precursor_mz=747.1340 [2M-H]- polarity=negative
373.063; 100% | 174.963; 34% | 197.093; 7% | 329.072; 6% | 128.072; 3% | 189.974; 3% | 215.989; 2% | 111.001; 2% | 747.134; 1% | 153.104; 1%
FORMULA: C15H19ClN2O5S
SMILES: C=CCCC(NC(=O)C(C)NS(=O)(=O)c1ccc(Cl)cc1)C(=O)O
NAME: 2-[2-(4-chlorobenzenesulfonamido)propanamido]hex-5-enoic acid
INSTRUMENT: Bruker timsTOF Pro 2
COLLISION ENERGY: 20/40/60 eV combined
CCS: 251.2
